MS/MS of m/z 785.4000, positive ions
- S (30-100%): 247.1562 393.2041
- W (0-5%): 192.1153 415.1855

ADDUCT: [2M+H]+
NEUTRAL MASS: 392.1961
FORMULA: C21H24N6O2
FRAGMENTS: 393.2041 C21H25N6O2+; 247.1562 C13H19N4O+
RDBE: 13
SMILES: O=C(c1[nH]nc2c1CCCC2)N1CCN(Cc2nc(-c3ccccc3)no2)CC1
NAME: 3-{4-[(3-phenyl-1,2,4-oxadiazol-5-yl)methyl]piperazine-1-carbonyl}-4,5,6,7-tetrahydro-2H-indazole
INSTRUMENT: Bruker timsTOF Pro 2
COLLISION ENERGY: 40 eV
CCS: 262.7
